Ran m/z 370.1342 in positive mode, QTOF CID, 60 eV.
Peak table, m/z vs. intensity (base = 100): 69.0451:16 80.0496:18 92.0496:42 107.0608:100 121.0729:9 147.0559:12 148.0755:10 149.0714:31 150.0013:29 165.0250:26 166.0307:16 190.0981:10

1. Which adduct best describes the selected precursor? [M+H]+
2. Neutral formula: C18H19N5O2S
3. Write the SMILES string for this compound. COc1ccc(-n2c(C)nnc2SCC(=O)NCc2ccccn2)cc1
